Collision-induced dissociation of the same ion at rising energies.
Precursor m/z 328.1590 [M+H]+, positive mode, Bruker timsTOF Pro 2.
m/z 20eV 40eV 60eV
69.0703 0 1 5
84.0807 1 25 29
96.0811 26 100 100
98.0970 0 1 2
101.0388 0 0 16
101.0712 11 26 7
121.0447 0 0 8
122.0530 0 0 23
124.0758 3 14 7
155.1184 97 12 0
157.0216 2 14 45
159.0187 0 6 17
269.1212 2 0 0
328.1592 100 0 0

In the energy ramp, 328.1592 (C16H24ClFN3O+) starts as the base peak and 96.0811 (C6H10N+) ends as it.
fragments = 157.0216 C8H7ClF+, 155.1184 C8H15N2O+, 124.0758 C7H10NO+, 122.0530 C8H7F+, 101.0712 C4H9N2O+, 101.0388 C8H5+, 96.0811 C6H10N+, 84.0807 C5H10N+
formula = C16H23ClFN3O
smiles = CNC(=O)CN1CCC(NCc2c(F)cc(C)cc2Cl)CC1
